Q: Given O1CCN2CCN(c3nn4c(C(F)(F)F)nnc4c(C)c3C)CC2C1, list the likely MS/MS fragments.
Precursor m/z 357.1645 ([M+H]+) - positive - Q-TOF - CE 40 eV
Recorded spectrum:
BIG PEAKS (>30%)	258.096 [C10H11F3N5+]
MID-SIZE PEAKS (5-30%)	357.166 [C15H20F3N6O+], 238.091, 161.096, 312.131, 337.159 [C15H19F2N6O+]
SMALL PEAKS (<5%)	284.112 [C12H13F3N5+], 270.097 [C11H11F3N5+], 135.093, 311.124 [C13H14F3N6+], 100.076 [C5H10NO+], 230.091, 88.076 [C4H10NO+], 240.106 [C10H12F2N5+], 224.075, 355.149, 297.108 [C12H12F3N6+], 272.113 [C11H13F3N5+], 126.092 [C7H12NO+]
CCS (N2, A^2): 174.3
